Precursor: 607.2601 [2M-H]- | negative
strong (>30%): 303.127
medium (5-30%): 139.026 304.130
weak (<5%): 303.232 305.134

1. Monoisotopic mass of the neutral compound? 304.1336
2. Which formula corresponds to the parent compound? C15H17FN4O2
3. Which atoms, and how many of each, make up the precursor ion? C30H33F2N8O4-
4. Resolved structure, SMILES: O=C(NCc1n[nH]c(=O)[nH]1)C1(c2ccc(F)cc2)CCCC1
5. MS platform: Bruker timsTOF Pro 2
6. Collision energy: 20/40/60 eV combined
7. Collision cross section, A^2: 234.7
